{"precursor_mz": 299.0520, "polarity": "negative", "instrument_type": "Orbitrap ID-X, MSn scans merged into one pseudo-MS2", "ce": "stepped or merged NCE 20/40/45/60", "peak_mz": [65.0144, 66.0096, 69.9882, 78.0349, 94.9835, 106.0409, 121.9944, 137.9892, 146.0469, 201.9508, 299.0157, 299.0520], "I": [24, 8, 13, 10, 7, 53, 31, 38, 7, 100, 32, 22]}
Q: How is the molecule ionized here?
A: [M-H]-
Q: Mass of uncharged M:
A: 300.0593
Q: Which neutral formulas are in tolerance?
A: C13H9FN6S (-0.2 ppm), C7H17ClN6OS2 (-0.3 ppm), C9H14F2N2O5S (+0.4 ppm), C11H11F2N4O2P (+1.7 ppm), C11H16Cl2F2N2O (-5.0 ppm); 32 CHNOPSFCl formulas within 5 ppm
Q: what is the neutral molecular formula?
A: C13H9FN6S
Q: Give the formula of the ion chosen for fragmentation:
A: C13H8FN6S-
Q: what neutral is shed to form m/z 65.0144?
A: C10H7FN4S
Q: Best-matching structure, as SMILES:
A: c1cc(F)cc(-c2nn3c(-c4cc(C)[nH]n4)nnc3s2)c1
